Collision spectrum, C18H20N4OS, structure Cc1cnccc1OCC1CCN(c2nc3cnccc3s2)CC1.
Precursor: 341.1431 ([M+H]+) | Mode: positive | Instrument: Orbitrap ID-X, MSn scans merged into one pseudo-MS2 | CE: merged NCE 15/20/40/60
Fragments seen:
- 30-100%: 232.0903
- 5-30%: 341.1429	164.0275	137.0167	79.0541
- 0-5%: 204.0589	202.0433	190.0431	187.0324	178.0432	152.0275	110.0596	81.0697	69.0697
